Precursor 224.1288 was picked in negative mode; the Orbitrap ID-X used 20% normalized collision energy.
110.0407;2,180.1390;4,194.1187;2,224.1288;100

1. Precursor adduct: [M-H]-
2. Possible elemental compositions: C10H21F2NS (-0.9 ppm), C12H19NO3 (-1.9 ppm), C7H20ClN5O (+1.9 ppm), C6H20N5O2P (+2.7 ppm)
3. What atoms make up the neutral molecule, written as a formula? C12H19NO3
4. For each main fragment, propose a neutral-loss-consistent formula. 180.1390 C11H18NO-
5. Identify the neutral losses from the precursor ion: CO2 (carbon dioxide) to 180.1390
6. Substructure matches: carboxylic acid; lactam
7. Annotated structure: C1C(=O)N(C2CCC(C)CC2)CC1C(=O)O
